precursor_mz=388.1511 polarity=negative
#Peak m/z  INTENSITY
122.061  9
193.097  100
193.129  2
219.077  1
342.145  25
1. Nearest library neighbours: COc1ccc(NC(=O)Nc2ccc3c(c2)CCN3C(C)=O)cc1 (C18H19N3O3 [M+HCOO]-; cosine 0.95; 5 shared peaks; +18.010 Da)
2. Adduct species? [M+HCOO]-
3. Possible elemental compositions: C18H21N3O4 (-0.9 ppm), C10H23ClFN7O3 (-1.7 ppm), C12H22N7O3P (+2.1 ppm), C13H30ClN3OS2 (+3.0 ppm), C11H26FN5O2S2 (+5.0 ppm); 26 CHNOPSFCl formulas within 5 ppm
4. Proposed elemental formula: C18H21N3O4
5. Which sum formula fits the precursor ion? C19H22N3O6-
6. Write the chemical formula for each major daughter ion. 342.145 C18H20N3O4-, 122.061 C7H8NO-
7. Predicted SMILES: CCOC(=O)c1cc(NC(=O)Nc2cccc(OC)c2)c(C)nc1C
8. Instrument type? Orbitrap ID-X
9. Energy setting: NCE 20
